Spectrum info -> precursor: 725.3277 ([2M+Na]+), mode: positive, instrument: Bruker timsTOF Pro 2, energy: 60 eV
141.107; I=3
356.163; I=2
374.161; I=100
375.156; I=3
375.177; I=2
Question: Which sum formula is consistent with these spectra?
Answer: C19H21N5O2
